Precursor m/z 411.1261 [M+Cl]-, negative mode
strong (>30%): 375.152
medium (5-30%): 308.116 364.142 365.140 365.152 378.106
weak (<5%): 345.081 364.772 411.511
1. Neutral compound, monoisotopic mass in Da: 376.1569
2. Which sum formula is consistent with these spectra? C18H24N4O3S
3. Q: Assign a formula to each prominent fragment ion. 375.152 C18H23N4O3S-
4. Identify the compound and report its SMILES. n1cc(S(N)(=O)=O)ccc1NCc1ccccc1CN1CCC(O)CC1
5. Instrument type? Bruker timsTOF Pro 2
6. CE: 20 eV
7. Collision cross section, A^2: 196.9
